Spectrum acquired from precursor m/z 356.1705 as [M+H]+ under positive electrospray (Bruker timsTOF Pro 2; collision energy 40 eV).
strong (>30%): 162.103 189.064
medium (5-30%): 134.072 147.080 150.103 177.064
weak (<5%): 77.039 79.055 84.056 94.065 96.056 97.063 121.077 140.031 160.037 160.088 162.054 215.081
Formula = C16H20F3N5O
Smiles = Cc1cc(C(F)(F)F)cc(NCC2CC(c3nnc(C)[nH]3)CC2O)n1
